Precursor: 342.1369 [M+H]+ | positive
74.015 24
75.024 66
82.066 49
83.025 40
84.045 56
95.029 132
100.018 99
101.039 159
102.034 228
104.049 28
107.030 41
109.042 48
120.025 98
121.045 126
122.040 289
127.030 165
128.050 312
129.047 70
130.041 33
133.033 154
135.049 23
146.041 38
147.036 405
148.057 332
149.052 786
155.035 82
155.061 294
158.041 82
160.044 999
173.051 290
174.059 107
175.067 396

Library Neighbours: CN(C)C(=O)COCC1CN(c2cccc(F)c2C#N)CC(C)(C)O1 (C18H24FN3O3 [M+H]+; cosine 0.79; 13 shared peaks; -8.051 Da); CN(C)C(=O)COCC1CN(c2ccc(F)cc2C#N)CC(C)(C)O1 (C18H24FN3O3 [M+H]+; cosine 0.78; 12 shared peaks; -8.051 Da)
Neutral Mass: 341.1288
Formula: C17H16FN5O2
Fragments: 160.044 C9H5FN2+; 149.052 C8H6FN2+; 147.036 C8H4FN2+
Smiles: N#Cc1c(F)cccc1N1CC(N2CC(c3nc(C)no3)CC2=O)C1
Instrument: Bruker timsTOF Pro 2
Collision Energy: 60 eV
Ccs: 179.9
